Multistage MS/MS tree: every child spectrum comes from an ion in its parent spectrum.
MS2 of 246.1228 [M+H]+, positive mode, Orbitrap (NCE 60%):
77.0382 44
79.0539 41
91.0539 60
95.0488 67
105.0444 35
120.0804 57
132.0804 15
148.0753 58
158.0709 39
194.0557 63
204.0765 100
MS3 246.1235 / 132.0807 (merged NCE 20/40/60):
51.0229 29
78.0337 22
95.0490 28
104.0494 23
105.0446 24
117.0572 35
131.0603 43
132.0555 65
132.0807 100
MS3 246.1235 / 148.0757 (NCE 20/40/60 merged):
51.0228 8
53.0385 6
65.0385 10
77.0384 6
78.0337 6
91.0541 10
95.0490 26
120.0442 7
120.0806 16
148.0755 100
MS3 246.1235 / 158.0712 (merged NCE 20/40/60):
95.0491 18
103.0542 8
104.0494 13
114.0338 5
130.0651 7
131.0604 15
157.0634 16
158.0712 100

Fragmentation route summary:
C13H16N3O2+, minus C4H8O2 gives C9H8N3+
{"formula": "C13H15N3O2", "smiles": "CC(C)n1ncc2c(C(=O)O)cc(C3CC3)nc21"}
